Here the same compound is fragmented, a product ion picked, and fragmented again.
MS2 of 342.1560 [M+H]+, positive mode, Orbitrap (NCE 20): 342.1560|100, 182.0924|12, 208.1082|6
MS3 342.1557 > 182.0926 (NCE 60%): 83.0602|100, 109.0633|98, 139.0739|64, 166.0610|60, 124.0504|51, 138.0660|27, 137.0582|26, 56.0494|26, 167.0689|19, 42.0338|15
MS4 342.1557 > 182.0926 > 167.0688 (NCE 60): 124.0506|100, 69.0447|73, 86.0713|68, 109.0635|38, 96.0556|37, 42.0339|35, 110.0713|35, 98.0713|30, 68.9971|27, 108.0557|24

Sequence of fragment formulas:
C17H20N5O3+ -(C9H8N2O)-> C8H12N3O2+ -(CH3)-> C7H9N3O2+
formula: C17H19N5O3
name: 2-[4-(4,6-dimethoxypyrimidin-2-yl)piperazin-1-yl]-1,3-benzoxazole
smiles: COc1cc(OC)nc(N2CCN(c3nc4ccccc4o3)CC2)n1
